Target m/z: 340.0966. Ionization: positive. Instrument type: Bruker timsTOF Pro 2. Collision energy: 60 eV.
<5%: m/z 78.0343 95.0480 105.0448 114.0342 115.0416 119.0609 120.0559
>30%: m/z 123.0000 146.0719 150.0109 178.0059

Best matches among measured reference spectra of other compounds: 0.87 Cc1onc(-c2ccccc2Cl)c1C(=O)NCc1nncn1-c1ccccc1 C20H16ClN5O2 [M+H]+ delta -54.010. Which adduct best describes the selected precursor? [M+H]+. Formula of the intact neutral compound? C17H14ClN5O. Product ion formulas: 178.0059 C9H5ClNO+, 150.0109 C8H5ClN+, 146.0719 C8H8N3+. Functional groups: amide, nitrile, benzene ring, pyridine, indole, aryl chloride. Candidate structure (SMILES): N#Cc1cccnc1NCCNC(=O)c1c[nH]c2cc(Cl)ccc12. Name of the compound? 6-chloro-N-{2-[(3-cyanopyridin-2-yl)amino]ethyl}-1H-indole-3-carboxamide.
